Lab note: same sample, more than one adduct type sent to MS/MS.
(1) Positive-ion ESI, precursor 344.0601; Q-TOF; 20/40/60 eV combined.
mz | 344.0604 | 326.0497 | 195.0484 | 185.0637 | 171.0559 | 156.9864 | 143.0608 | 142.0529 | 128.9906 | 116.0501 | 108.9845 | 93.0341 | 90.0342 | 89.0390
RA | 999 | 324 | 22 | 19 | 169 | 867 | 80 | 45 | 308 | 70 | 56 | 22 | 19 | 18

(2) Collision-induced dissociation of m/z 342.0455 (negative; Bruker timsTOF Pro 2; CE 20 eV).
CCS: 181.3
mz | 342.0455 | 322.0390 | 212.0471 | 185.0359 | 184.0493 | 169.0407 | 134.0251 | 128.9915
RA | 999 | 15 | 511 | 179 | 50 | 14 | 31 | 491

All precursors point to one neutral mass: 343.0528 from 344.0601 as [M+H]+; 343.0528 from 342.0455 as [M-H]-.
Provide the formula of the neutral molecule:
C17H11ClFN3O2
Product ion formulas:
from the [M+H]+ precursor, 326.0497 C17H10ClFN3O+, 156.9864 C7H3ClFO+, 143.0608 C9H7N2+, 128.9906 C6H3ClF+, 108.9845 C6H2Cl+
SMILES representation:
c1(Cl)ccc(F)c(C(=O)Nc2cccc(Oc3cccnn3)c2)c1
Identify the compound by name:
5-chloro-2-fluoro-N-[3-(pyridazin-3-yloxy)phenyl]benzamide
